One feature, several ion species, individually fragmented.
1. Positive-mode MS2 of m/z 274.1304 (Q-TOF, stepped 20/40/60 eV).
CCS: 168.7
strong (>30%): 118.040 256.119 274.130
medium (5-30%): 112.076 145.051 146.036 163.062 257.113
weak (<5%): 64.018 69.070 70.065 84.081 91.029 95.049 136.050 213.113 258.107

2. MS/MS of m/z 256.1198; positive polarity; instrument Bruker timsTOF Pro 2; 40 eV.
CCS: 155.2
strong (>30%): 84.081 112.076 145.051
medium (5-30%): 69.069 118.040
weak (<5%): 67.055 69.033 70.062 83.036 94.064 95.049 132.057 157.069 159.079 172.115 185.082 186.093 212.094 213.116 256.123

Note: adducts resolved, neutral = 273.1231 from 274.1304 as [M+H]+; 273.1231 from 256.1198 as [M+H-H2O]+.
1. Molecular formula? C13H15N5O2
2. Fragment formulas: from the [M+H]+ precursor, 256.119 C13H14N5O+, 163.062 C7H7N4O+, 146.036 C7H4N3O+, 118.040 C6H4N3+, 112.076 C6H10NO+
3. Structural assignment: C1CC(=O)NC(C)C1NC(=O)c1ccc2nc[nH]c2n1
